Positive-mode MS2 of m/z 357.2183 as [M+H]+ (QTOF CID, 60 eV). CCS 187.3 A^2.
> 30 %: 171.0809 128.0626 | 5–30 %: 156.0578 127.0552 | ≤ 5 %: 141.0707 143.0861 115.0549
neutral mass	356.2100
precursor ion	C21H29N2O3+
formula	C21H28N2O3
groups	amide; alcohol; methoxy; tertiary amine; benzene ring; piperidine
smiles	COc1ccc(CN2CCCC(O)(CC(=O)N(C)C)C2)c2ccccc12
name	2-{3-hydroxy-1-[(4-methoxynaphthalen-1-yl)methyl]piperidin-3-yl}-N,N-dimethylacetamide
